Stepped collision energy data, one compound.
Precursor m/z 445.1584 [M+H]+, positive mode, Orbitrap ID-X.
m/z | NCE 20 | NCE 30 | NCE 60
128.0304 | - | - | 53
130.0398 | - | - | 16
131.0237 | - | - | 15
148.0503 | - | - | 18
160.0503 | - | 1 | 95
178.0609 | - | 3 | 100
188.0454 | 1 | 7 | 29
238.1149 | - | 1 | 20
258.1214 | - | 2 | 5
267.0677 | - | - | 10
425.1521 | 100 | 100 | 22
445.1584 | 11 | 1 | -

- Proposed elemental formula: C21H19F3N6O2
- Proposed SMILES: O=C(Cn1cnc2ncccc2c1=O)N1CC2CN(c3ccc(C(F)(F)F)cn3)CC2C1
